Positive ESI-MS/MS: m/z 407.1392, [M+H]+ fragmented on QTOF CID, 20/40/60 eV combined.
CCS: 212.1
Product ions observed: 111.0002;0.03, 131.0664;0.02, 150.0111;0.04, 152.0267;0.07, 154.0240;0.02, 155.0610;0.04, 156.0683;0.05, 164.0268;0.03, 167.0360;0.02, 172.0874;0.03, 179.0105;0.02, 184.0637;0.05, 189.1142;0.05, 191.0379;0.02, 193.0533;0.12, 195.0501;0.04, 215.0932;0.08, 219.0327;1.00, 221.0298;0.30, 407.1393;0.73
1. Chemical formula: C21H19ClN6O
2. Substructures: amide; benzene ring; pyrazole; aryl chloride
3. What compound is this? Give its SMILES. Cc1nc(-c2ccc(C)c(NC(=O)c3cnn(-c4cccc(Cl)c4)c3C)c2)n[nH]1
